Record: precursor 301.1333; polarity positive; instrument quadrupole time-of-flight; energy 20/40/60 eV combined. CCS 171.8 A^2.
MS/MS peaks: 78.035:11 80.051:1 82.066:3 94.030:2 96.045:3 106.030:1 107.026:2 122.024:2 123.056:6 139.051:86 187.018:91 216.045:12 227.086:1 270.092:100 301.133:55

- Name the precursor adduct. [M+H]+
- Losses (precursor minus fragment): CH5N (methylamine) to 270.092
- Candidate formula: C12H20N4O3S
- Candidate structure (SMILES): c1(S(=O)(=O)N2CCCC(NC)C2)cc(C(N)=O)n(C)c1
